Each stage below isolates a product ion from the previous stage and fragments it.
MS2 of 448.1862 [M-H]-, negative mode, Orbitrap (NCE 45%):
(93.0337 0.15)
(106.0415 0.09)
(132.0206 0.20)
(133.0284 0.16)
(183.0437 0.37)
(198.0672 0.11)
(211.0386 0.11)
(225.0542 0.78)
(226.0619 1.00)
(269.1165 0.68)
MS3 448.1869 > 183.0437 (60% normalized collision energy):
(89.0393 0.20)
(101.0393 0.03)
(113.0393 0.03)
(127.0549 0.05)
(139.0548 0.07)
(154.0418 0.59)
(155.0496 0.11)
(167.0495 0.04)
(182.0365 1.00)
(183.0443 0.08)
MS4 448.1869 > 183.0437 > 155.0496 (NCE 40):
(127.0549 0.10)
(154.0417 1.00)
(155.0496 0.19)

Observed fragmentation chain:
C25H26N3O5- -(C15H21O4)-> C10H5N3O- -(CO)-> C9H5N3-
Formula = C25H27N3O5
Smiles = CCCOc1ccc(C(O)=C2C(=O)C(=O)N(CCCn3ccnc3)C2c2ccc(C)o2)cc1
